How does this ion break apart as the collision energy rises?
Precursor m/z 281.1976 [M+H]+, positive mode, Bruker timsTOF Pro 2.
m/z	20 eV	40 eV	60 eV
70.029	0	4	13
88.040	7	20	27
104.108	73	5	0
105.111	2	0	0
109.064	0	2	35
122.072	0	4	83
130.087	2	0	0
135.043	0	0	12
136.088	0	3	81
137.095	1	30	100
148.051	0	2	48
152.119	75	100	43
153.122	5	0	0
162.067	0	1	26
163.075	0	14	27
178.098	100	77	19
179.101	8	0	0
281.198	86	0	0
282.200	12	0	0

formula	C14H24N4O2
smiles	CC(C)N(CCO)C(=O)Nc1ccc(C(C)(C)C)nn1
